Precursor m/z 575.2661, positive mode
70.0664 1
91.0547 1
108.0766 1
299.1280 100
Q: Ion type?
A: [2M+Na]+
Q: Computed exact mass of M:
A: 276.1386
Q: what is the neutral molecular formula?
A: C14H17FN4O
Q: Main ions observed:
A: 299.1280 C14H17FN4NaO+
Q: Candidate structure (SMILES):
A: CN(C)C1(C(=O)Nc2nc3cc(F)ccc3n2C)CC1
Q: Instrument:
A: Bruker timsTOF Pro 2
Q: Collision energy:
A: 20/40/60 eV combined
Q: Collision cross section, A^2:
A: 229.6
